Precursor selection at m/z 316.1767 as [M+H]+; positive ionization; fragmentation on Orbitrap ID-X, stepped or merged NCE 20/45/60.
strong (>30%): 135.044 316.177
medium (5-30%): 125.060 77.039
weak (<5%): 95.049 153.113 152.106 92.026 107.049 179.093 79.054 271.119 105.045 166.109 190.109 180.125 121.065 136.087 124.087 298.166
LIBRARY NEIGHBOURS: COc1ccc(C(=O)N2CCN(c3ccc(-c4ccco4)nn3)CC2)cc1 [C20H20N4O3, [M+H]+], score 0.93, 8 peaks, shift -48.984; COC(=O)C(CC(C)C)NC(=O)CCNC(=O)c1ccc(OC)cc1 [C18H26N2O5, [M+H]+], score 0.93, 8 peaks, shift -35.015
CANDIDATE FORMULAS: C16H21N5O2 (-0.3 ppm), C8H23ClFN9O (-1.2 ppm), C10H27Cl2N7 (-3.4 ppm); 12 CHNOPSFCl formulas within 5 ppm
FORMULA: C16H21N5O2
FRAGMENTS: 135.044 C8H7O2+; 95.049 C6H7O+; 77.039 C6H5+
SMILES: COc1ccc(C(=O)Nc2cnc(N(C)C)nc2N(C)C)cc1
